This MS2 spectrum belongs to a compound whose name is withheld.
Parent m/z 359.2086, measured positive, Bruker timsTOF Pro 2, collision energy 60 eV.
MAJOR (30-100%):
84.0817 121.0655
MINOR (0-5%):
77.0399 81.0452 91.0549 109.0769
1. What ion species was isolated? [M+H]+
2. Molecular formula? C19H26N4O3
3. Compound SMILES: COc1ccc(CC(=O)N2CCCCC2c2nnc(CN(C)C)o2)cc1
4. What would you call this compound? 1-(2-{5-[(dimethylamino)methyl]-1,3,4-oxadiazol-2-yl}piperidin-1-yl)-2-(4-methoxyphenyl)ethan-1-one
